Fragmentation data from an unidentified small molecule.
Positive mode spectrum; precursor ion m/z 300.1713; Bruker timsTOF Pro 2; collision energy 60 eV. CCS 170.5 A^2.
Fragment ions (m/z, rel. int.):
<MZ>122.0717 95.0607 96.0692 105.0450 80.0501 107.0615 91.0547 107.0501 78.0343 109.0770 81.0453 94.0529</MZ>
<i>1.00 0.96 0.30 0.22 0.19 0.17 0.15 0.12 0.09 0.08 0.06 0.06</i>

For [M+H]+ the neutral molecule weighs 300.1713 - 1.0073 = 299.1640.
Against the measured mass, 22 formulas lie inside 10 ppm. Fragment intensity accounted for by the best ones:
C10H21N9S -0.1 ppm, 100%
C17H21N3O2 +2.2 ppm, 100%
C12H22ClN7 +5.0 ppm, 100%
The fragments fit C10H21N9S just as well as C17H21N3O2, but the true formula is C17H21N3O2 (+2.2 ppm, RDBE 9).
Explained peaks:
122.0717 C6H8N3+, loss of C11H14O2
105.0450 C6H5N2+, loss of C11H17NO2
96.0692 C5H8N2+, loss of C12H14NO2
95.0607 C5H7N2+, loss of C12H15NO2
80.0501 C5H6N+, loss of C12H16N2O2
Fragment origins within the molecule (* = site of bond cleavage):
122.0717 *N1CCc2[nH]ncc2C1
105.0450 *CCc1[nH]ncc1C*
Identified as CC(C)c1ccc(OCC(=O)N2CCc3[nH]ncc3C2)cc1 (molecular formula C17H21N3O2).
